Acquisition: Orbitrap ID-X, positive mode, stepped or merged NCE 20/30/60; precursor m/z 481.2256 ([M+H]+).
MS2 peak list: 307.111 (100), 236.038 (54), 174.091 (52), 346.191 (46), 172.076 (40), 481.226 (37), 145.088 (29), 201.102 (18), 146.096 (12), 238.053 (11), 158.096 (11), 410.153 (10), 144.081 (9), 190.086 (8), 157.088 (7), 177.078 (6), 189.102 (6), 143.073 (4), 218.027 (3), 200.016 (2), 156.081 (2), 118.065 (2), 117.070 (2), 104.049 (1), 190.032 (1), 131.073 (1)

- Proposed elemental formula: C26H32N4O3S
- Compound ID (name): N-[2-(5-METHYL-1H-INDOL-3-YL)ETHYL]-4-(PYRROLIDIN-1-YL)-3-(PYRROLIDINE-1-SULFONYL)BENZAMIDE
- Structure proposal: Cc1ccc2[nH]cc(CCNC(=O)c3ccc(N4CCCC4)c(S(=O)(=O)N4CCCC4)c3)c2c1
